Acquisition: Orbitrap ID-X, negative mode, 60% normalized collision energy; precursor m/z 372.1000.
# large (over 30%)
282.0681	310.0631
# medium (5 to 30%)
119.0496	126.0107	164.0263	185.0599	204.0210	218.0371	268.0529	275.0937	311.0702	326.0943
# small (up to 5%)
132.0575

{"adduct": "[M+HCOO]-", "formula": "C19H18ClNO2", "smiles": "O=C1C=C(Nc2ccc(Cl)cc2)CC(c2ccc(OC)cc2)C1"}
